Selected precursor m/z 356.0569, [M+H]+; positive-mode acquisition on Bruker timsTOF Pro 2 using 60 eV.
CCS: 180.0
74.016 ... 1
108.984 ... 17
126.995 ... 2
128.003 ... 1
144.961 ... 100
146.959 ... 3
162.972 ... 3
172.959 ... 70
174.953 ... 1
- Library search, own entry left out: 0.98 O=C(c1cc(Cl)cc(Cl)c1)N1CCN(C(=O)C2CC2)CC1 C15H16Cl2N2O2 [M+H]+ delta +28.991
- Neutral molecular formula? C15H15Cl2N3O3
- Structure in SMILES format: COC1CC(c2nc(C)no2)N(C(=O)c2cc(Cl)cc(Cl)c2)C1
